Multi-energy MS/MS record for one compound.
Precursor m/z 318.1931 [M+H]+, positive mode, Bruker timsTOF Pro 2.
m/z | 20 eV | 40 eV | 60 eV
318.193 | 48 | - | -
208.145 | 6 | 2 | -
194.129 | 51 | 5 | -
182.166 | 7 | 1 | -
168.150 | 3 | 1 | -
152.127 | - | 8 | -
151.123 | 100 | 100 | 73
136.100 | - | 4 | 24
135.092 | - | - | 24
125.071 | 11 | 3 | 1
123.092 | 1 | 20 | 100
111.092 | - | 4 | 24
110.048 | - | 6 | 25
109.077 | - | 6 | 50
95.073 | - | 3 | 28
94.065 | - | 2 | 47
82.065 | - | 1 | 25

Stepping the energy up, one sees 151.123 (C9H15N2+) lose its lead to 123.092 (C7H11N2+).
{"fragments": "194.129 C10H16N3O+; 151.123 C9H15N2+; 136.100 C8H12N2+; 135.092 C8H11N2+; 125.071 C6H9N2O+; 123.092 C7H11N2+; 111.092 C6H11N2+; 109.077 C6H9N2+", "formula": "C16H23N5O2", "smiles": "COc1ncccc1NC(=O)NC(C)Cc1c(C)nn(C)c1C"}
